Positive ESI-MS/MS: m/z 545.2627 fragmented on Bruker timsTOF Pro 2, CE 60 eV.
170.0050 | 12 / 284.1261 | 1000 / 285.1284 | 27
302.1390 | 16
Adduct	[2M+Na]+
Formula	C15H19NO3
Fragments	284.1261 C15H19NNaO3+
